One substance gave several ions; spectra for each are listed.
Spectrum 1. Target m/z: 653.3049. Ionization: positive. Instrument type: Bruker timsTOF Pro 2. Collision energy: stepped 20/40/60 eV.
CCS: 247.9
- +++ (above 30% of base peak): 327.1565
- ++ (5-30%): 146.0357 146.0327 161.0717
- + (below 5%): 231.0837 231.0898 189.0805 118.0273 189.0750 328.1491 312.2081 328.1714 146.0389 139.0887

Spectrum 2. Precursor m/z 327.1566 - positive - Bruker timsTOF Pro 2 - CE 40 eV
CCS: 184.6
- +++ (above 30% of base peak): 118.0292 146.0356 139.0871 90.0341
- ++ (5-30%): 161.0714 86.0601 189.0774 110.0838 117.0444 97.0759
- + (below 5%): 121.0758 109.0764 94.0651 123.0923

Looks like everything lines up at 326.1488 from 653.3049 as [2M+H]+, 326.1493 from 327.1566 as [M+H]+ neutral.
Q: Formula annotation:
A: C16H18N6O2
Q: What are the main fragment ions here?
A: from the [2M+H]+ precursor, 327.1565 C16H19N6O2+; 161.0717 C9H9N2O+; 146.0357 C7H4N3O+
Q: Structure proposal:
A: Cc1n[nH]c(C)c1C1COCCN1C(=O)c1ccc2[nH]nnc2c1
